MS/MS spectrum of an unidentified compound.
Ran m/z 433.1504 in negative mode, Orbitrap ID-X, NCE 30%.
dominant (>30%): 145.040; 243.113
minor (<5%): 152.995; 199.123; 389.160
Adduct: [M-H]-
Formula: C23H22N4O5
Groups: carboxylic acid, lactam, alcohol, secondary amine, benzene ring, pyrimidine
Smiles: CC1(C)NC2N(C1=O)c1ccccc1C2(O)CC(C(=O)O)n1cnc2ccccc2c1=O
Name: Tryptoquivaline Q
